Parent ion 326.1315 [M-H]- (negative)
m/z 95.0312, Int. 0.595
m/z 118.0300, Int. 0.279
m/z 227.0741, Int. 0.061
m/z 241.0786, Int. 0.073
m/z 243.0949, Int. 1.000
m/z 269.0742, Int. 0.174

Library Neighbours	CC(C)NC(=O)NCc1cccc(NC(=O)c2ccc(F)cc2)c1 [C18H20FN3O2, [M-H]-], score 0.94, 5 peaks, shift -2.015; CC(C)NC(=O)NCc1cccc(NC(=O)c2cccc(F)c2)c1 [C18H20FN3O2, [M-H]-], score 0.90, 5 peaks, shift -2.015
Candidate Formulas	C18H18FN3O2 (+1.4 ppm), C10H22FN5O4S (+3.4 ppm), C16H23FNO3P (-3.6 ppm), C10H17N9O4 (-4.8 ppm); 40 CHNOPSFCl formulas within 10 ppm
Formula	C18H18FN3O2
Groups	amide, urea, benzene ring, aryl fluoride
Smiles	O=C(NCc1cccc(NC(=O)c2ccc(F)cc2)c1)NC1CC1
Name	N-(3-{[(cyclopropylcarbamoyl)amino]methyl}phenyl)-4-fluorobenzamide
Instrument	Bruker timsTOF Pro 2
Collision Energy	40 eV
Ccs	180.1
